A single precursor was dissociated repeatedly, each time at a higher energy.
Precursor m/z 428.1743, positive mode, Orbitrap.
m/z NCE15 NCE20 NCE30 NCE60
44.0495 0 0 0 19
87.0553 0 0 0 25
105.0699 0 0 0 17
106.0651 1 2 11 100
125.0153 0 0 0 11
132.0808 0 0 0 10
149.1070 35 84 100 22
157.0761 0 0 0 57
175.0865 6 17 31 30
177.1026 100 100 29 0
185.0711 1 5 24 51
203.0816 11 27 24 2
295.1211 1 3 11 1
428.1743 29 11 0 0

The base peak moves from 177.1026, C10H13N2O+, at the lowest energy to 106.0651, C7H8N+, at the highest.
Adduct	[M+H]+
Fragments	295.1211 C15H20ClN2O2+, 203.0816 C11H11N2O2+, 185.0711 C11H9N2O+, 177.1026 C10H13N2O+, 175.0865 C10H11N2O+, 157.0761 C10H9N2+, 149.1070 C9H13N2+, 132.0808 C9H10N+
Formula	C23H26ClN3O3
Smiles	O=C1NCCN(C(=O)NCC2(c3cccc(Cl)c3)CCOCC2)C1c1ccccc1
